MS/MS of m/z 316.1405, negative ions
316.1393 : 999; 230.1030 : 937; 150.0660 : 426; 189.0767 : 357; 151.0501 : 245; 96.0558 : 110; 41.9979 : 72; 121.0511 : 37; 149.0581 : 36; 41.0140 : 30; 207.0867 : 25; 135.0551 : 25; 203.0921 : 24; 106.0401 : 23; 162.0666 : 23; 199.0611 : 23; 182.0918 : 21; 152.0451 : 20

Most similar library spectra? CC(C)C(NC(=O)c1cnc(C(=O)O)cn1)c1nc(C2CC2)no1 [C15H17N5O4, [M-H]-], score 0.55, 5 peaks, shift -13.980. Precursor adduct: [M-H]-. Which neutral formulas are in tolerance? C13H21F2N5S (-2.5 ppm), C15H19N5O3 (-3.2 ppm), C13H18F3N5O (+4.5 ppm); 16 CHNOPSFCl formulas within 5 ppm. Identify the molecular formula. C15H19N5O3. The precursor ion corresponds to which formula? C15H18N5O3-. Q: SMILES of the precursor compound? CCOCC(=O)Nc1cc(C)nn1-c1nc(=O)c2c([nH]1)CCC2. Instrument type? Orbitrap ID-X. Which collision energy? NCE 20/30/60 merged.
